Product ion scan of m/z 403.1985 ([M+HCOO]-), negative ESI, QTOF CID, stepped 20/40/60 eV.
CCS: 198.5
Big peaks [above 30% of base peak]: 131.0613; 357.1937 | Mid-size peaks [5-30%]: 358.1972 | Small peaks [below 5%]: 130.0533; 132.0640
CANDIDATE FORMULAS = C19H26N4O3 (-0.5 ppm), C14H27ClN8O (+1.8 ppm), C15H22N10O (+7.0 ppm); 46 CHNOPSFCl formulas within 10 ppm
FORMULA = C19H26N4O3
GROUPS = amide, lactam, methoxy, benzene ring, imidazole
SMILES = c1cccc2c1nc(C)n2CCNC(=O)CN1CCCCC(OC)C1=O
